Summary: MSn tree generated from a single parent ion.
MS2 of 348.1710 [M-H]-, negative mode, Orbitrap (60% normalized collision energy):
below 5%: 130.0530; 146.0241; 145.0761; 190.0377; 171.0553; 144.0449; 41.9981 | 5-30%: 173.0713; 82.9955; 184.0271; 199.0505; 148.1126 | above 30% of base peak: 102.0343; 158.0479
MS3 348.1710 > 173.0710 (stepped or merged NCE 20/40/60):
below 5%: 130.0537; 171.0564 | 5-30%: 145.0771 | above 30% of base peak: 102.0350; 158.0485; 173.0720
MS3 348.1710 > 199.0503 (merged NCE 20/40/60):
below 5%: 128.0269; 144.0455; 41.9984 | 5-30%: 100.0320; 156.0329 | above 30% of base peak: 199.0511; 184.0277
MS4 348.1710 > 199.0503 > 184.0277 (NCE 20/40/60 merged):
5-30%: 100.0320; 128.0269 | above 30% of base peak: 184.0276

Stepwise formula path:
C21H22N3O2- -(C11H13NO)-> C10H9N2O-
C21H22N3O2- -(C10H15N)-> C11H7N2O2- -(CH3)-> C10H4N2O2-
formula: C21H23N3O2
name: N-(4-butylphenyl)-2-(3-methyl-4-oxo-3,4-dihydrophthalazin-1-yl)acetamide
smiles: CCCCc1ccc(NC(=O)Cc2nn(C)c(=O)c3ccccc23)cc1
